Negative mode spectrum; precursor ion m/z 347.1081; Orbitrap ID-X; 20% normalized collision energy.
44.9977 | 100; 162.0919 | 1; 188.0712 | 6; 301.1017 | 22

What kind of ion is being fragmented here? [M+HCOO]-. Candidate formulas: C16H18N2O2S (+3.3 ppm), C13H17ClF2N4 (-3.6 ppm), C15H20ClFO3 (+4.6 ppm), C12H18N2O7 (-5.0 ppm); 22 CHNOPSFCl formulas within 5 ppm. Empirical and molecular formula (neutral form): C16H18N2O2S. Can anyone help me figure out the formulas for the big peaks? 301.1017 C16H17N2O2S-; 188.0712 C11H10NO2-. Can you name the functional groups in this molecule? alcohol; urea; benzene ring; thiophene. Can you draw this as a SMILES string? O=C(NCc1cccs1)NCC1(O)CCc2ccccc21.
